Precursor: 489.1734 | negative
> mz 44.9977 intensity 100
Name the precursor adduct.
[M+HCOO]-
Which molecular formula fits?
C21H25FN6O2S
Assign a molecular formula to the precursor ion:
C22H26FN6O4S-
Predicted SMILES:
CCn1nc(C)c(S(=O)(=O)N(C)C2CN(c3ccc(-c4ccc(F)cc4)nn3)C2)c1C
Which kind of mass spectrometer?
Orbitrap ID-X
CE:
NCE 15
